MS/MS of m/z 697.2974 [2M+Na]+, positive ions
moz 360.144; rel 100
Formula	C18H19N5O2
Instrument	Bruker timsTOF Pro 2
Collision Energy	60 eV
Ccs	249.3
